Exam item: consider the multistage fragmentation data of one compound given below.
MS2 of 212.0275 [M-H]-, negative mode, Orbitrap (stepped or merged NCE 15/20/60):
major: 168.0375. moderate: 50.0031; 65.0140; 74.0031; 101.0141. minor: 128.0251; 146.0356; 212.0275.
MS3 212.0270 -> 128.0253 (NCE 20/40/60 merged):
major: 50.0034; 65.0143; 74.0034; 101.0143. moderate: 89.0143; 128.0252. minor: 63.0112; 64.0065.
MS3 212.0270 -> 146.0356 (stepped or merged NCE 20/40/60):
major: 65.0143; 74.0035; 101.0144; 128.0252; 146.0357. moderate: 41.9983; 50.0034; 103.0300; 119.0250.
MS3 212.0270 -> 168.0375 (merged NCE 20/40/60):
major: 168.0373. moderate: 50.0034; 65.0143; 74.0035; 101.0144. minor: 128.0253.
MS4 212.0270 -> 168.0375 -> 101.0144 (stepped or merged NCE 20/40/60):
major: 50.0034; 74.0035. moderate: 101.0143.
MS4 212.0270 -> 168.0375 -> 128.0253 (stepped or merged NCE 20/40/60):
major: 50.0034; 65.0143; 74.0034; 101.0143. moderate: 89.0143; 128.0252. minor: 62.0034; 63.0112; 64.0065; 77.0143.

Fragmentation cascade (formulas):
C8H4F2N3O2- -(CH2F2O2)-> C7H2N3-
C8H4F2N3O2- -(CF2O)-> C7H4N3O-
C8H4F2N3O2- -(CO2)-> C7H4F2N3- -(CH3F2N)-> C6HN2-
C8H4F2N3O2- -(CO2)-> C7H4F2N3- -(F2H2)-> C7H2N3-
formula	C8H5F2N3O2
smiles	O=C(O)c1cc2nc(C(F)F)ccn2n1
name	5-(DIFLUOROMETHYL)PYRAZOLO[1,5-A]PYRIMIDINE-2-CARBOXYLIC ACID
